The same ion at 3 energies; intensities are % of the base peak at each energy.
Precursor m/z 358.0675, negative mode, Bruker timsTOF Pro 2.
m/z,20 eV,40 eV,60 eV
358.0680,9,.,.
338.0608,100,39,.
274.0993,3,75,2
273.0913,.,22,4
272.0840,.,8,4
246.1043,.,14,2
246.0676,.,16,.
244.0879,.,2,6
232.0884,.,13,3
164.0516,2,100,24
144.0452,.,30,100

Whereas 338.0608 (C17H12N3O3S-) is the most intense fragment under gentle conditions, 144.0452 (C9H6NO-) prevails under harsh ones.
1. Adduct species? [M-H]-
2. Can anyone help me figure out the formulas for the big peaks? 338.0608 C17H12N3O3S-, 164.0516 C9H7FNO-, 144.0452 C9H6NO-
3. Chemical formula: C17H14FN3O3S
4. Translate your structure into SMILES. O=C1CCc2cc(S(=O)(=O)Nc3cccc4cc[nH]c34)c(F)cc2N1
